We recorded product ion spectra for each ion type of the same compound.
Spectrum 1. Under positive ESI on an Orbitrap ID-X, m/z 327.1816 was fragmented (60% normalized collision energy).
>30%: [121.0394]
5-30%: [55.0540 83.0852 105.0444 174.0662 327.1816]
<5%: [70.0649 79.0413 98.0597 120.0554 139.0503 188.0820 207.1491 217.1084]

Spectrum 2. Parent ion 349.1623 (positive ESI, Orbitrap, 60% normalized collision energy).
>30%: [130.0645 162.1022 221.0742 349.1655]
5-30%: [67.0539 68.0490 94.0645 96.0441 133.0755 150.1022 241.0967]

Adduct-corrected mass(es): 326.1743 from 327.1816 as [M+H]+; 326.1731 from 349.1623 as [M+Na]+.
Formula	C18H22N4O2
Fragments	from the [M+H]+ precursor, 174.0662 C9H8N3O+, 121.0394 C6H5N2O+, 105.0444 C6H5N2+, 83.0852 C6H11+, 55.0540 C4H7+
Smiles	O=C(CC1CCCC1)N1CCC(c2nc(-c3ccncc3)no2)C1
Name	2-CYCLOPENTYL-1-{3-[3-(PYRIDIN-4-YL)-1,2,4-OXADIAZOL-5-YL]PYRROLIDIN-1-YL}ETHAN-1-ONE
